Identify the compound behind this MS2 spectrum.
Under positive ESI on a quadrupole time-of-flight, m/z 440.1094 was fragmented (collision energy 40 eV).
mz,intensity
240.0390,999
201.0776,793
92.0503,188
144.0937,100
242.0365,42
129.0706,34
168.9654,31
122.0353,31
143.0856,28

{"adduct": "[M+H]+", "neutral_mass": "439.1008", "precursor_ion": "C21H23BrN5O+", "formula": "C21H22BrN5O", "rdbe": "13", "smiles": "O=C(Nc1ccn(Cc2ccncc2)n1)N1CCC(c2ccccc2Br)CC1"}
